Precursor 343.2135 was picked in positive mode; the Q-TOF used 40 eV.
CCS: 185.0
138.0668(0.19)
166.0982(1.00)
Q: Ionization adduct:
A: [M+H]+
Q: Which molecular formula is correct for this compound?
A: C19H26N4O2
Q: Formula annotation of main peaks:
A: 166.0982 C8H12N3O+, 138.0668 C6H8N3O+
Q: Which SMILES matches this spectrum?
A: CCn1nc(C)c(NC(=O)N2Cc3ccccc3OC(C)(C)C2)c1C
Q: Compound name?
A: N-(1-ethyl-3,5-dimethyl-1H-pyrazol-4-yl)-2,2-dimethyl-2,3,4,5-tetrahydro-1,4-benzoxazepine-4-carboxamide
